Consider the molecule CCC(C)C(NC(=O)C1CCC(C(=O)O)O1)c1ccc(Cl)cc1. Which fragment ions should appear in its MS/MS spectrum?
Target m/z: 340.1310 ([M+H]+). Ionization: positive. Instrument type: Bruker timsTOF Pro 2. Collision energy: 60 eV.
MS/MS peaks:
# 30-100%
125.0157 [C7H6Cl+]
# 5-30%
89.0391 [C7H5+],103.0547,139.0312
# 0-5%
69.0341 [C4H5O+],77.0393 [C6H5+],86.0604 [C4H8NO+],99.0002
